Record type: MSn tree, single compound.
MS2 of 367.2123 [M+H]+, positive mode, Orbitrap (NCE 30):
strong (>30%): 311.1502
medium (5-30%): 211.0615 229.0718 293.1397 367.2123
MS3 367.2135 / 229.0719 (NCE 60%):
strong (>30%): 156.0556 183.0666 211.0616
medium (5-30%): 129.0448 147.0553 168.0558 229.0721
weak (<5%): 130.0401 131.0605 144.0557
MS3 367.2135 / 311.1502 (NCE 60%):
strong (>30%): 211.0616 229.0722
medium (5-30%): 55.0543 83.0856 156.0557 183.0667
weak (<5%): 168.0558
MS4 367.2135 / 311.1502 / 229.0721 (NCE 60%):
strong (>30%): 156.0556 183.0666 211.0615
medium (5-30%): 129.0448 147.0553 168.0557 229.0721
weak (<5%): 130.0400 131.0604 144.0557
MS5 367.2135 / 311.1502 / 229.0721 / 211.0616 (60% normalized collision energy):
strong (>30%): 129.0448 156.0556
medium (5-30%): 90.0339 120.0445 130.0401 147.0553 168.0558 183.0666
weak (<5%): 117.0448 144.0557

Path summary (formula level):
C21H27N4O2+, minus C10H18 gives C11H9N4O2+
C21H27N4O2+, minus C4H8 gives C17H19N4O2+, minus C6H10 gives C11H9N4O2+, minus H2O gives C11H7N4O+
- Best-fit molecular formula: C21H26N4O2
- Chemical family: Organoheterocyclic compounds > Diazanaphthalenes > Benzodiazines
- Which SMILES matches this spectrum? CCC(C)OC(=O)c1c(N)n(C2CCCCC2)c2nc3ccccc3nc12
